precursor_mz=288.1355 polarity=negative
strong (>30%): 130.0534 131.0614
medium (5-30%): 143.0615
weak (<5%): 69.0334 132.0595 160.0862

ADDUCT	[M-H]-
CANDIDATE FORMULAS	C15H19N3O3 (+0.5 ppm), C15H22ClF2N (+6.5 ppm), C13H16FN7 (-8.1 ppm), C11H15N9O (+9.8 ppm); 20 CHNOPSFCl formulas within 10 ppm
FORMULA	C15H19N3O3
FRAGMENTS	143.0615 C9H7N2-, 131.0614 C8H7N2-, 130.0534 C8H6N2-
SMILES	O=C(NCCc1nc2ccccc2[nH]1)C1(O)CCOCC1
INSTRUMENT	Bruker timsTOF Pro 2
COLLISION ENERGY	60 eV
CCS	167.4
